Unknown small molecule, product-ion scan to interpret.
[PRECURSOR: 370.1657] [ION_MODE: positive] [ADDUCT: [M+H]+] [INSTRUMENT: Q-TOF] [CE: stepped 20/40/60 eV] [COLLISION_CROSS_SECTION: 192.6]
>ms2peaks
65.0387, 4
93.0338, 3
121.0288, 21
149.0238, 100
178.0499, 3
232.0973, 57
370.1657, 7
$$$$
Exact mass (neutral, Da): 369.1576. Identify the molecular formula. C21H23NO5. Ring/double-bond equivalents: 11. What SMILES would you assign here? CCOc1ccccc1OC1CCN(C(=O)c2ccc(C(=O)O)cc2)CC1.
